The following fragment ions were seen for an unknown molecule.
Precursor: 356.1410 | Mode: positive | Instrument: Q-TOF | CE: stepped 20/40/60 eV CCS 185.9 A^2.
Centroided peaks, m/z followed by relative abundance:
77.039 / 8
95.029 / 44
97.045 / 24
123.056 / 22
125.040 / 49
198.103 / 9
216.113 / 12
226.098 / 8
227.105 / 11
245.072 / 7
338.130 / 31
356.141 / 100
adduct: [M+H]+
neutral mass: 355.1332
precursor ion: C19H19FN3O3+
fragments: 338.130 C19H17FN3O2+; 226.098 C13H12N3O+; 216.113 C12H14N3O+; 198.103 C12H12N3+; 125.040 C7H6FO+; 97.045 C6H6F+; 95.029 C6H4F+; 77.039 C6H5+
neutral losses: H2O (water) to 338.130
diagnostic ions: 77.039 = phenyl
formula: C19H18FN3O3
rdbe: 12
groups: amide, benzene ring, pyrazole, aryl fluoride
smiles: n1(-c2ccccc2)c(=O)c(NC(=O)COc2ccc(F)cc2)c(C)n1C
